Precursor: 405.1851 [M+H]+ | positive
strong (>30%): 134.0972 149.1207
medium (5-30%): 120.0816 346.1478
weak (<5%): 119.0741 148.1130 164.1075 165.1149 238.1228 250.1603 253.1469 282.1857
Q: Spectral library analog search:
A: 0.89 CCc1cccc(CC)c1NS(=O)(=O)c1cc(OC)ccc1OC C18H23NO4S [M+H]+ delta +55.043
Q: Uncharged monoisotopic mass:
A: 404.1770
Q: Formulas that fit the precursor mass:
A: C19H33O5PS (-2.0 ppm), C21H28N2O4S (+2.1 ppm), C24H22F2N4 (-8.5 ppm); 124 CHNOPSFCl formulas within 10 ppm
Q: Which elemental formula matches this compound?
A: C21H28N2O4S
Q: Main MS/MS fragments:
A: 346.1478 C19H24NO3S+; 149.1207 C10H15N+; 148.1130 C10H14N+; 134.0972 C9H12N+; 120.0816 C8H10N+
Q: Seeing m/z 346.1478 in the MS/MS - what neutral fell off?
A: C2H5NO
Q: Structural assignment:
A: CCc1cccc(CC)c1NS(=O)(=O)c1cc(CCNC(C)=O)ccc1OC
Q: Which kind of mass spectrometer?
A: Bruker timsTOF Pro 2
Q: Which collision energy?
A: 40 eV
Q: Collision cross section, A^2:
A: 188.5
